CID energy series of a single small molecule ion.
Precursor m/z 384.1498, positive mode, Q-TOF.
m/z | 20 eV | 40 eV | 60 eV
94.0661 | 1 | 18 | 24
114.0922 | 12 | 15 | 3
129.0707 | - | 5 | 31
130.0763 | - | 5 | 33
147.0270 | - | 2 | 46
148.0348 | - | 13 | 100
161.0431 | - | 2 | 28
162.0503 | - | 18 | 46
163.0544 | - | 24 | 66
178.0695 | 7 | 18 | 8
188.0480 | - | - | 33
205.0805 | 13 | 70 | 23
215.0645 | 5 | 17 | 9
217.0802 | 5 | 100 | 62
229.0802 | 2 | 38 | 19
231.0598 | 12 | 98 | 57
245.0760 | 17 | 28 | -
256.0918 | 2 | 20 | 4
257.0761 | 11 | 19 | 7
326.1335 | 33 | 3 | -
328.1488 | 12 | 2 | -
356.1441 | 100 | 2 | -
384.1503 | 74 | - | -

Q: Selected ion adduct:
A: [M+H]+
Q: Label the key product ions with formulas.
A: 231.0598 C12H11N2OS+; 215.0645 C12H11N2S+; 205.0805 C11H13N2S+
Q: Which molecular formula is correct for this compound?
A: C19H21N5O2S
Q: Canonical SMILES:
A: Cc1ccc(-c2csc(NC(=O)c3cn(CC4(C)COC4)nn3)n2)cc1C
